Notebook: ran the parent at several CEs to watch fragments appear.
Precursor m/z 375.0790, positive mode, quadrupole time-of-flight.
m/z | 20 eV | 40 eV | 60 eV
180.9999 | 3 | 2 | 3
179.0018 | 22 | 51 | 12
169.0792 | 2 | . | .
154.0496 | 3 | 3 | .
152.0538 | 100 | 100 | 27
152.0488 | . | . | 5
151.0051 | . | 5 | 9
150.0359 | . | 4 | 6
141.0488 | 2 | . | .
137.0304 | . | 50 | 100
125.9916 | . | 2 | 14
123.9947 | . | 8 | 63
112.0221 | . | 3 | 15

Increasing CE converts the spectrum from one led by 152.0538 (C8H10NS+) to one led by 137.0304 (C7H7NS+).
ADDUCT: [M+H]+
FRAGMENTS: 152.0538 C8H10NS+, 137.0304 C7H7NS+, 123.9947 C6H3ClN+, 112.0221 C5H6NS+
FORMULA: C16H15ClN6OS
SMILES: C1CC(NC(=O)c2ccc(-n3cnnn3)cc2Cl)(c2nc(C)cs2)C1
NAME: 2-chloro-N-[1-(4-methyl-1,3-thiazol-2-yl)cyclobutyl]-4-(1H-1,2,3,4-tetrazol-1-yl)benzamide
